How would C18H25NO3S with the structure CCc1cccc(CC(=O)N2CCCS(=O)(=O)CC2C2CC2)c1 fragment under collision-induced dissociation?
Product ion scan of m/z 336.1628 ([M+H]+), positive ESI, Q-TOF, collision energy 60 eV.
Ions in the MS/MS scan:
strong (>30%): 119.087 [C9H11+] 91.055 [C7H7+]
medium (5-30%): 117.071 [C9H9+] 104.063 [C8H8+] 103.055 [C8H7+] 77.039 [C6H5+]
weak (<5%): 173.064 [C8H13O2S+] 115.055 [C9H7+] 93.070 [C7H9+] 79.054 [C6H7+] 78.047 [C6H6+] 67.055 [C5H7+] 65.039 [C5H5+]
